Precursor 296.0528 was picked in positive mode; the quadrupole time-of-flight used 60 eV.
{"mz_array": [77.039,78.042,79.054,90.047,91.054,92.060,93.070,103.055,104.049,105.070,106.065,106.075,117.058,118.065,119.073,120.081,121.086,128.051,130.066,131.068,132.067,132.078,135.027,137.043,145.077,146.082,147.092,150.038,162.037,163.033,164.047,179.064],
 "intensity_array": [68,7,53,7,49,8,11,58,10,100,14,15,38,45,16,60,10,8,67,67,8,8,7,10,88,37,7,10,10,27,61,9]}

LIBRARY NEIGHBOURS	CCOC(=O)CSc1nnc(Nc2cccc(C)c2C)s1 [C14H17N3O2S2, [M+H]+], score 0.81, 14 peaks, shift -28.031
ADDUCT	[M+H]+
NEUTRAL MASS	295.0449
CANDIDATE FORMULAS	C8H16ClF2NO4S (-0.5 ppm), C8H10FN3O8 (+1.1 ppm), C10H14ClNO7 (-1.2 ppm), C12H13N3O2S2 (+2.1 ppm), C14H14ClNO2S (+7.3 ppm); 57 CHNOPSFCl formulas within 10 ppm
FORMULA	C12H13N3O2S2
SMILES	Cc1cccc(C)c1Nc1nnc(SCC(=O)O)s1
